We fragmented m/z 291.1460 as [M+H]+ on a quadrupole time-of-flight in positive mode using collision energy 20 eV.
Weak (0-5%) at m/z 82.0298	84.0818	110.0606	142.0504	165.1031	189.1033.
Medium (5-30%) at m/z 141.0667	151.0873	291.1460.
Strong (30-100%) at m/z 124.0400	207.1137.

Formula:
C14H18N4O3
Output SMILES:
Cc1nc(C(=O)NC2CCCC2Oc2cn[nH]c2)c(C)o1
